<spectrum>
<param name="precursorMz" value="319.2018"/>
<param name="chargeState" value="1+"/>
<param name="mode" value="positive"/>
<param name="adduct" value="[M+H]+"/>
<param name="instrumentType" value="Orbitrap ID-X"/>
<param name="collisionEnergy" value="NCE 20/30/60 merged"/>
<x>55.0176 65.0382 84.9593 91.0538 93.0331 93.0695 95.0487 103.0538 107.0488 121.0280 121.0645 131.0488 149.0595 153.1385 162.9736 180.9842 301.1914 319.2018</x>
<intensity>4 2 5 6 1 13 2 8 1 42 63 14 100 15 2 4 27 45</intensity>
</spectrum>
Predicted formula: C18H26N2O3. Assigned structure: OC(CN1CCN(C(=O)c2ccccc2OCC)CC1)C1CC1.
